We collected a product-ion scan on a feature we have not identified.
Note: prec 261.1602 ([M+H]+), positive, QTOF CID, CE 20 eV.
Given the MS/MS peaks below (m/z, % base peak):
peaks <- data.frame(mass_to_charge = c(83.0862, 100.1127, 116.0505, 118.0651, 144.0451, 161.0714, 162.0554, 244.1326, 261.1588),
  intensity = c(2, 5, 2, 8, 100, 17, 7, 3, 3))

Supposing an [M+H]+ ion, M works out to 261.1602 - 1.0073 = 260.1529 Da.
A 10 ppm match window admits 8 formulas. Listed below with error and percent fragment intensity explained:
C8H20N8S -0.9 ppm, 81%
C15H20N2O2 +1.7 ppm, 100%
C13H25O3P -4.6 ppm, 13%
C10H21ClN6 +5.0 ppm, 93%
C8H17FN8O +7.6 ppm, 94%
Going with C15H20N2O2 here - most fragments fit it, +1.7 ppm off, RDBE 7.
Fragment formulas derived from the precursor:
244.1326 C15H18NO2+, loss of ammonia (H3N)
161.0714 C9H9N2O+, loss of C6H12O
144.0451 C9H6NO+, loss of C6H15NO
118.0651 C8H8N+, loss of C7H13NO2
100.1127 C6H14N+, loss of C9H7NO2
Substructure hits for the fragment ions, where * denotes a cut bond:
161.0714 *NC(=O)c1ccc2[nH]ccc2c1
144.0451 *C(=O)c1ccc2[nH]ccc2c1
118.0651 *c1ccc2[nH]ccc2c1
100.1127 *CC(C)(N*)C(C)C
So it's c1(C(=O)NC(C)(CO)C(C)C)ccc2[nH]ccc2c1, which fits C15H20N2O2.
